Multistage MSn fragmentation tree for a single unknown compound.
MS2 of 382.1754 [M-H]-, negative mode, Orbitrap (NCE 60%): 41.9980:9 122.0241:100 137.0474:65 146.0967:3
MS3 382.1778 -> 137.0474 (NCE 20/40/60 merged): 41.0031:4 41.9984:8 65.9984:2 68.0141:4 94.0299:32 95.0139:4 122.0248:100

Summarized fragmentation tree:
C21H24N3O4- -(C14H17N2O2)-> C7H7NO2-
FORMULA: C21H25N3O4
SMILES: COc1ccc(NC(=O)NCC2CC(=O)N(c3ccc(C)cc3)C2)cc1OC
